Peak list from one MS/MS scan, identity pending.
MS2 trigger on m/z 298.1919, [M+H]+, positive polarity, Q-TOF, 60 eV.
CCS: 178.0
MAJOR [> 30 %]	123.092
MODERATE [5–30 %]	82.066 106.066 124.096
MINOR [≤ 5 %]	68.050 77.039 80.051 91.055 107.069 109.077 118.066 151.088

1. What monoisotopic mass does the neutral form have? 297.1841
2. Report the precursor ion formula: C18H24N3O+
3. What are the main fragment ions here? 123.092 C7H11N2+, 109.077 C6H9N2+, 106.066 C7H8N+
4. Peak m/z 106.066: C7H8N+
5. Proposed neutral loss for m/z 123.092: C11H13NO
6. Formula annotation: C18H23N3O
7. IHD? 9
8. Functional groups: amide; benzene ring; pyrazole
9. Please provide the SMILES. Cc1nn(C)c(C)c1CC(=O)Nc1cccc2c1CCCC2
